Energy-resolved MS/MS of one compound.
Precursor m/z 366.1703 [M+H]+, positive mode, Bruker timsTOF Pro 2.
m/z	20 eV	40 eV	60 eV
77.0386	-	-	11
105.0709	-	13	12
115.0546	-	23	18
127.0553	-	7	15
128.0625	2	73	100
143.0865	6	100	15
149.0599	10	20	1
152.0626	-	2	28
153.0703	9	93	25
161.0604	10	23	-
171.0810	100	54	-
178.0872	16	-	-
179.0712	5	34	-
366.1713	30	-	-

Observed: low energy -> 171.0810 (C12H11O+) base peak; high energy -> 128.0625 (C10H8+) base peak.
{"formula": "C22H23NO4", "smiles": "COc1cc(C(=O)O)ccc1CCNC(=O)C1CC12CCc1ccccc12", "name": "4-[2-({2',3'-dihydrospiro[cyclopropane-1,1'-inden]-3-yl}formamido)ethyl]-3-methoxybenzoic acid"}
